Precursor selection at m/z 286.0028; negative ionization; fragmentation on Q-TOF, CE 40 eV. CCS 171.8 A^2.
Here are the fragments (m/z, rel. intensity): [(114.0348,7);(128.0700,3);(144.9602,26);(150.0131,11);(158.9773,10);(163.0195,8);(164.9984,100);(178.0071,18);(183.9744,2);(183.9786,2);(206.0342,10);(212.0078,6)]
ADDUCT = [M-H]-
PRECURSOR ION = C12H10Cl2NO3-
FRAGMENTS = 206.0342 C11H9ClNO-; 164.9984 C8H4ClNO-; 144.9602 C6H3Cl2-
FORMULA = C12H11Cl2NO3
SMILES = c1(C(=O)N(CC(=O)O)C2CC2)cc(Cl)ccc1Cl
